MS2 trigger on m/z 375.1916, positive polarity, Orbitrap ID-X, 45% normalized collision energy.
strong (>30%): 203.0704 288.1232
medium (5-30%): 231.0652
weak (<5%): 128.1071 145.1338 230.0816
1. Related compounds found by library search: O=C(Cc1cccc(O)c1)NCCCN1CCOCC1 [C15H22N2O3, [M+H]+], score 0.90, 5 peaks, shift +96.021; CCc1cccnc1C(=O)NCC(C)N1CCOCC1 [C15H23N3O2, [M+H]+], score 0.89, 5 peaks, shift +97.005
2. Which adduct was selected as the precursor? [M+H]+
3. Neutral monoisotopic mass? 374.1842
4. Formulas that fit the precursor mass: C12H28ClFN6O4 (-0.4 ppm), C20H26N2O5 (+0.4 ppm), C16H30F3O4P (+2.5 ppm); 38 CHNOPSFCl formulas within 5 ppm
5. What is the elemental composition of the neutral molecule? C20H26N2O5
6. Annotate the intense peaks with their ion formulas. 288.1232 C16H18NO4+; 231.0652 C13H11O4+; 203.0704 C12H11O3+
7. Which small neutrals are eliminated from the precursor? C4H9NO (morpholine) to 288.1232
8. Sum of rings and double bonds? 9
9. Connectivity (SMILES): Cc1c(CC(=O)NCCCN2CCOCC2)c(=O)oc2c(C)c(O)ccc12
10. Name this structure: 2-(7-hydroxy-4,8-dimethyl-2-oxo-2H-chromen-3-yl)-N-[3-(4-morpholinyl)propyl]acetamide
